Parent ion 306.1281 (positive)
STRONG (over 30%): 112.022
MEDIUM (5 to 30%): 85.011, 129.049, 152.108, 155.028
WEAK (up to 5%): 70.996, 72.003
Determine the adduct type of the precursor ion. [M+H]+. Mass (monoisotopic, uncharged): 305.1198. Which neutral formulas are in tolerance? C15H19N3O2S (+3.4 ppm), C10H17F2N7S (-8.5 ppm), C11H23Cl2F2N3 (-9.5 ppm); 42 CHNOPSFCl formulas within 10 ppm. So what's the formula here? C15H19N3O2S. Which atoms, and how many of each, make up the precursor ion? C15H20N3O2S+. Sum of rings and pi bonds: 8. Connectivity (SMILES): Cc1ccc(OCCNC(=O)NCc2ncc(C)s2)cc1. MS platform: Bruker timsTOF Pro 2. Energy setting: stepped 20/40/60 eV. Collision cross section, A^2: 171.8.
